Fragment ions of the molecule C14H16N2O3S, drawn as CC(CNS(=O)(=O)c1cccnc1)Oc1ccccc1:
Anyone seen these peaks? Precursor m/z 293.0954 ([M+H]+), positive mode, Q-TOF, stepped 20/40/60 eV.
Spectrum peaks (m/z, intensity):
199.0544 : 100% | 78.0352 : 39% | 293.0966 : 35% | 141.9965 : 27% | 79.0426 : 19% | 94.0533 : 8%
106.0664 : 6% | 95.0507 : 4%
CCS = 160.6
